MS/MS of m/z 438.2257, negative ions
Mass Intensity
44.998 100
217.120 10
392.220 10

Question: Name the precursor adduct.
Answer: [M+HCOO]-
Question: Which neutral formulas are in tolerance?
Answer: C21H27N7O (-0.5 ppm), C23H30F3NO (-1.1 ppm), C19H37FNO2PS (+2.1 ppm), C19H32N5O2P (-4.7 ppm); 22 CHNOPSFCl formulas within 5 ppm
Question: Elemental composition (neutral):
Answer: C21H27N7O
Question: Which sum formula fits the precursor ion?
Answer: C22H28N7O3-
Question: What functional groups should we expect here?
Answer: urea; benzene ring; piperazine; pyrazole; pyrimidine
Question: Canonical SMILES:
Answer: Cc1cc(C)cc(C(C)NC(=O)N2CCN(c3ncnc4c3cnn4C)CC2)c1
Question: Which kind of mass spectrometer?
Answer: Orbitrap ID-X
Question: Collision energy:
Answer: NCE 15
